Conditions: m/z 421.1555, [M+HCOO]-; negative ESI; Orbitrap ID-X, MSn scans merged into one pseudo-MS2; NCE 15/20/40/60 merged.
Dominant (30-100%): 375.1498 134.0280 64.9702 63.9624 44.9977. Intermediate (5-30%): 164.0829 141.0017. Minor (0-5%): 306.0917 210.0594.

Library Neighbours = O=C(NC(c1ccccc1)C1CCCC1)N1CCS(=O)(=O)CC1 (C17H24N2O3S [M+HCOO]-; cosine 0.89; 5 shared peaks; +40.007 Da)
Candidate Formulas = C18H24N4O3S (+1.0 ppm), C16H29N2O4PS (-3.4 ppm), C23H21FN2O2 (-3.7 ppm); 48 CHNOPSFCl formulas within 5 ppm
Formula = C18H24N4O3S
Neutral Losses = CH2O2 (formic acid from the adduct) to 375.1498
Smiles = Cn1cc(CCCNC(=O)c2cccc(S(=O)(=O)N3CCCC3)c2)cn1
